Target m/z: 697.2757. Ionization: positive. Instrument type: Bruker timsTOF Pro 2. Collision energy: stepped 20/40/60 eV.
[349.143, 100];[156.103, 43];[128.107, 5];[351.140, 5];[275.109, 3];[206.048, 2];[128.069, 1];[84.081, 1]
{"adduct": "[2M+H]+", "formula": "C17H21ClN4O2", "groups": "ester; tertiary amine; benzene ring; pyrrolidine; aryl chloride", "smiles": "CCOC(=O)C1CCCN1Cc1nnc(-c2ccc(Cl)cc2)n1C", "name": "ethyl (2R)-1-{[5-(4-chlorophenyl)-4-methyl-4H-1,2,4-triazol-3-yl]methyl}pyrrolidine-2-carboxylate"}
